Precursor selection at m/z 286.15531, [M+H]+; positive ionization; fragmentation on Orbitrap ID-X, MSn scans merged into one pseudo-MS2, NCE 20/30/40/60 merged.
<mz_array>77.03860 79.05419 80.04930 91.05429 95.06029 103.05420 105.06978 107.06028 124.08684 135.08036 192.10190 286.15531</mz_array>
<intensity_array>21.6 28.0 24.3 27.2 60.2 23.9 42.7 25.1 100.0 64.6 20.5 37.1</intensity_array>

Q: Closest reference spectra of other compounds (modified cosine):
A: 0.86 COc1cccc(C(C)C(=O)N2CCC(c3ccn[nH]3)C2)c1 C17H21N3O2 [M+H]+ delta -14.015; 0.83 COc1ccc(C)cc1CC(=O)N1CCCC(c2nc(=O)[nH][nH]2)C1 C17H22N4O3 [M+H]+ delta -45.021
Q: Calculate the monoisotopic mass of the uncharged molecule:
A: 285.1477
Q: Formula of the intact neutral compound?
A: C16H19N3O2
Q: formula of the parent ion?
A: C16H20N3O2+
Q: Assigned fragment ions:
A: 135.08036 C9H11O+; 124.08684 C6H10N3+; 95.06029 C5H7N2+
Q: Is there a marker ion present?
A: 91.05429 = benzyl/tropylium; 77.03860 = phenyl
Q: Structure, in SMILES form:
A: c1n[nH]c2c1CN(C(=O)C(C)c1cccc(OC)c1)CC2
